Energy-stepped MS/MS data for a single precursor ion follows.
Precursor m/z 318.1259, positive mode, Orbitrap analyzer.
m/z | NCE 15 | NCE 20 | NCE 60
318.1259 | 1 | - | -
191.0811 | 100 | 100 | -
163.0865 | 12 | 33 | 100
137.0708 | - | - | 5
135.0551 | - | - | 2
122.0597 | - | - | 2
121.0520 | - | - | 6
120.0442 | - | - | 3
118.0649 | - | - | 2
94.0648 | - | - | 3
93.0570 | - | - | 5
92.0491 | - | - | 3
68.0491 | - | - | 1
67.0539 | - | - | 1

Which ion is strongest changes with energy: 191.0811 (C10H11N2O2+) at the low end, 163.0865 (C9H11N2O+) at the high end.
State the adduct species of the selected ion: [M+H]+. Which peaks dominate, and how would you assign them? 191.0811 C10H11N2O2+, 163.0865 C9H11N2O+. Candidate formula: C16H19N3O2S. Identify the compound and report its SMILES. CC(C(=O)NCCc1cccs1)n1nc(C2CC2)ccc1=O.
